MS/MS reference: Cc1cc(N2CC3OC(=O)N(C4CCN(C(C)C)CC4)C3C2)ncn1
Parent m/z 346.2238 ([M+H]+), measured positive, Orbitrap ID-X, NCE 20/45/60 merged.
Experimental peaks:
Intense, 30-100%: [84.081, 126.128, 160.087, 346.223]
Moderate, 5-30%: [55.054, 56.050, 221.104, 304.177]
